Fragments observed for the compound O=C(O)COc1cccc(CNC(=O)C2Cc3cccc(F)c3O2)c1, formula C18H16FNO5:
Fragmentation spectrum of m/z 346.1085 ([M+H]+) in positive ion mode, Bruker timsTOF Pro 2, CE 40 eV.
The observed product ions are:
- + (0-5%): 77.039 [C6H5+]	149.040 [C9H6FO+]	137.059 [C8H9O2+]	79.054 [C6H7+]	121.065 [C8H9O+]	177.035 [C10H6FO2+]	198.056
- ++ (5-30%): 109.045 [C7H6F+]	136.076 [C8H10NO+]	137.040 [C8H6FO+]	91.054 [C7H7+]	147.045
- +++ (30-100%): 107.049 [C7H7O+]	165.055 [C9H9O3+]
CCS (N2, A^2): 177.5
